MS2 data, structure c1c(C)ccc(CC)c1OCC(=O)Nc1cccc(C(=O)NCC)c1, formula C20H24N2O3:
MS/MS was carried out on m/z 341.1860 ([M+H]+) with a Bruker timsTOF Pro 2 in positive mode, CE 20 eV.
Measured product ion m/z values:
strong (>30%): 149.097 177.103 296.128 341.187
medium (5-30%): 120.045 147.081 165.103 205.097
CCS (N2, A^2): 195.5
